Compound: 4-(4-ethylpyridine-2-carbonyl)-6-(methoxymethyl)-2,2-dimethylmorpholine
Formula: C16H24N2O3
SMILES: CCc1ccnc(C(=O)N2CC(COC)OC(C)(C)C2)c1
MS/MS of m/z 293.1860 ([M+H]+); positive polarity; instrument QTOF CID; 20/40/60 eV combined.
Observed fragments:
[77.040,182];[79.055,171];[84.082,155];[106.066,1000];[110.097,80];[124.076,77];[134.061,99];[142.123,244];[163.087,75];[221.129,406];[275.176,520];[293.186,992]
